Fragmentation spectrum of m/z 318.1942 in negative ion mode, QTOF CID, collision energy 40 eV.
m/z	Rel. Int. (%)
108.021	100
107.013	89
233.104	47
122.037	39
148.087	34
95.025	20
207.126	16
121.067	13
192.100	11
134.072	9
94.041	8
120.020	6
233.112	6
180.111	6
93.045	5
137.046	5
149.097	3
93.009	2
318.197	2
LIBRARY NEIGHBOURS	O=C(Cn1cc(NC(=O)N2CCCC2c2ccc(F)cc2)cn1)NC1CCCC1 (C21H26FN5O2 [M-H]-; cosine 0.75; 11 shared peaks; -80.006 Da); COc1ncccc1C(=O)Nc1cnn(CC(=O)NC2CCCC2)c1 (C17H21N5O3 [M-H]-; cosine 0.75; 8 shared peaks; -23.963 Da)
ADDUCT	[M-H]-
CANDIDATE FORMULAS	C16H25N5O2 (+2.0 ppm), C15H29NO6 (+6.2 ppm), C11H23F2N9 (-9.3 ppm), C14H24F3N5 (+9.7 ppm); 11 CHNOPSFCl formulas within 10 ppm
FORMULA	C16H25N5O2
GROUPS	amide; urea; pyrazole
SMILES	CN(C(=O)Nc1cnn(CC(=O)NC2CCCC2)c1)C1CCC1
